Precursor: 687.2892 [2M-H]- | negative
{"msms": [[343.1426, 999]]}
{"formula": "C17H20N4O4", "rdbe": "10", "instrument": "Bruker timsTOF Pro 2", "collision_energy": "20 eV", "ccs": "268.1"}
